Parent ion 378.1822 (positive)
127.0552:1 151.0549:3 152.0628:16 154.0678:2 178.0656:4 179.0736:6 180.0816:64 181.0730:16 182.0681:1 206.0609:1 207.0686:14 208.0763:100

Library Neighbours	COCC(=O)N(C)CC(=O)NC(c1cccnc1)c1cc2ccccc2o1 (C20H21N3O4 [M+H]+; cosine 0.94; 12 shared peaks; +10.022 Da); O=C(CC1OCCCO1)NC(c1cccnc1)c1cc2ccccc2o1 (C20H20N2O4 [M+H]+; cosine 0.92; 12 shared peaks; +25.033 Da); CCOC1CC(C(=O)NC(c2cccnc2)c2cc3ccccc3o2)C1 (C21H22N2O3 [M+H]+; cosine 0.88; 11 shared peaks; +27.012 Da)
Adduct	[M+H]+
Formula	C22H23N3O3
Precursor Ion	C22H24N3O3+
Fragments	208.0763 C14H10NO+; 207.0686 C14H9NO+; 180.0816 C13H10N+; 179.0736 C13H9N+; 178.0656 C13H8N+
Smiles	O=C(CCCNC(=O)C1CC1)NC(c1cccnc1)c1cc2ccccc2o1
Instrument	Bruker timsTOF Pro 2
Collision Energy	60 eV
Ccs	196.0
